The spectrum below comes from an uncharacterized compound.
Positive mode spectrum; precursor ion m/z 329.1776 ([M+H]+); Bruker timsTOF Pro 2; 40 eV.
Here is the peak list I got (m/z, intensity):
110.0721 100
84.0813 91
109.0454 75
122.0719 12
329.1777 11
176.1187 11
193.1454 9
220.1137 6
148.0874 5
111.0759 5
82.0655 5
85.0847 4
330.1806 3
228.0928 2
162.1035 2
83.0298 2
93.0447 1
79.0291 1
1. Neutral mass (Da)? 328.1699
2. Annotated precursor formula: C18H22FN4O+
3. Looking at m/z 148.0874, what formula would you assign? C8H10N3+
4. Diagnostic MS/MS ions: 109.0454 = fluorobenzyl; 84.0813 = tetrahydropyridinium (piperidine type)
5. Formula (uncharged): C18H21FN4O
6. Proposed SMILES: Cc1ccc(NC2CCN(C(=O)Cc3cccc(F)c3)CC2)nn1
